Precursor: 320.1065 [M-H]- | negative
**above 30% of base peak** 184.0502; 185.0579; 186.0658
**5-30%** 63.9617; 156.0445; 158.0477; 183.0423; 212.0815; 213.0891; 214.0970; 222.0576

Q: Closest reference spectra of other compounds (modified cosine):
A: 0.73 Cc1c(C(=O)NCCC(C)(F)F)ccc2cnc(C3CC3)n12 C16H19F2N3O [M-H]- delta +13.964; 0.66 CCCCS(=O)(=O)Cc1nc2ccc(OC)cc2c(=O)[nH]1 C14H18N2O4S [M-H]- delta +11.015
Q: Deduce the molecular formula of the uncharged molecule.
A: C15H19N3O3S
Q: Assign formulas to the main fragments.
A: 214.0970 C12H12N3O-, 213.0891 C12H11N3O-, 212.0815 C12H10N3O-, 186.0658 C10H8N3O-, 185.0579 C10H7N3O-, 184.0502 C10H6N3O-, 183.0423 C10H5N3O-, 63.9617 O2S-
Q: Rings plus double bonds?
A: 8
Q: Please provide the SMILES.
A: c1(-c2cccc(NS(=O)(=O)CCC)c2)ccc(OCC)nn1
Q: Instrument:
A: Orbitrap ID-X
Q: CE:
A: 60% (normalized)
